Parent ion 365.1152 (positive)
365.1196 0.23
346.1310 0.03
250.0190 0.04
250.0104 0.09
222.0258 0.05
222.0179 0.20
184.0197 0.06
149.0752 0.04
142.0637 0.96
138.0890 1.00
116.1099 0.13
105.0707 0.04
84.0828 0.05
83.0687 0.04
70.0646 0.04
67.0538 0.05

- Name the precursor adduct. [M+Na]+
- Mass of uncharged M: 342.1249
- Candidate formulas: C15H22N2O5S (+3.0 ppm), C17H19N4O2P (+4.1 ppm), C19H14N6O (+9.0 ppm); 72 CHNOPSFCl formulas within 10 ppm
- Which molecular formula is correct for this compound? C15H22N2O5S
- Peak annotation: 250.0190 C11H8NO4S+, 142.0637 C8H9NNa+, 138.0890 C6H13NNaO+, 116.1099 C6H14NO+, 105.0707 C8H9+, 84.0828 C5H10N+, 70.0646 C4H8N+, 67.0538 C5H7+
- Output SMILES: COC1CCN(S(=O)(=O)NC(Cc2ccccc2)C(=O)O)CC1
- Instrument: Bruker timsTOF Pro 2
- Which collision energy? stepped 20/40/60 eV
- CCS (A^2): 183.3
